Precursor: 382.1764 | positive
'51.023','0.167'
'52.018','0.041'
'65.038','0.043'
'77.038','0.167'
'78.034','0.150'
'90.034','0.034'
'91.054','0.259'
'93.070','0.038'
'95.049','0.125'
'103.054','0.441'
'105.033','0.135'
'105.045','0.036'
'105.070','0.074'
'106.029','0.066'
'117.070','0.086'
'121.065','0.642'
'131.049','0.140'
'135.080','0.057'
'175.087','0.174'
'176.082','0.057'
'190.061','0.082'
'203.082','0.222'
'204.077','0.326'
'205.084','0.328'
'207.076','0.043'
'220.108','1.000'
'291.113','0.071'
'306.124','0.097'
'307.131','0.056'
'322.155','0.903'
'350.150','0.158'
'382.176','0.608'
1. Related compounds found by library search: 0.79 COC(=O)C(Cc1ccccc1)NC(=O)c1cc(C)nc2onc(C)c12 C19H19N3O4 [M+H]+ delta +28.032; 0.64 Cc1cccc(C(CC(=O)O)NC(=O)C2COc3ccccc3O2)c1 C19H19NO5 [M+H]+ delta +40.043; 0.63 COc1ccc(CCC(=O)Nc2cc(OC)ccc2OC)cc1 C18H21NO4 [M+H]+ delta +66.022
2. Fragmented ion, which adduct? [M+H]+
3. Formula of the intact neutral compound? C21H23N3O4
4. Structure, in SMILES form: c1(C(C)C)cc(C(=O)NC(Cc2ccccc2)C(=O)OC)c2c(C)noc2n1
5. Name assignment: EiM08-20111
6. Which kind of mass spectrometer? Orbitrap ID-X, MSn scans merged into one pseudo-MS2
7. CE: merged NCE 20/30/40/60
